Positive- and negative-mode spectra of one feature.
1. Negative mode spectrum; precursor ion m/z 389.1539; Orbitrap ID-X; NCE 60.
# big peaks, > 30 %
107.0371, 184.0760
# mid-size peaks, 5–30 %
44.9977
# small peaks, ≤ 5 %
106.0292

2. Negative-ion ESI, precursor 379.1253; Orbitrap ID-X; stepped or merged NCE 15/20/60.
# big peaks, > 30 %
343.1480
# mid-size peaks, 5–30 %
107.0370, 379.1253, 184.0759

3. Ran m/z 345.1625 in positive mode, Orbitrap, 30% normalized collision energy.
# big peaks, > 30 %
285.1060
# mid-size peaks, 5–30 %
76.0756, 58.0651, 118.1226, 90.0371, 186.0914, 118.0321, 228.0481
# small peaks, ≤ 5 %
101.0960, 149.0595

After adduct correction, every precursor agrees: 344.1557 from 389.1539 as [M+HCOO]-, 344.1559 from 379.1253 as [M+Cl]-, 344.1552 from 345.1625 as [M+H]+.
Question: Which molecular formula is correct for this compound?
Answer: C19H24N2O2S
Question: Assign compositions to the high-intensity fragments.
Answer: from the [M+H]+ precursor, 285.1060 C16H17N2OS+; 118.1226 C6H16NO+; 90.0371 C3H8NS+; 76.0756 C3H10NO+; 58.0651 C3H8N+
Question: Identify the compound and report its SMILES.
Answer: O(CCCNC(=S)Nc1ccc(Oc2ccccc2)cc1)C(C)C
